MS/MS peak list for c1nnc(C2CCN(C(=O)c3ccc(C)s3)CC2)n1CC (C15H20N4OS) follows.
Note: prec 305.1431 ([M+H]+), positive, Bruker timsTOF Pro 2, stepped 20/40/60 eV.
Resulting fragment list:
Faint (below 5%): [136.0878; 164.1188; 179.1299]
Moderate (5-30%): [97.0115]
Intense (above 30% of base peak): [125.0062; 207.1249; 305.1434]
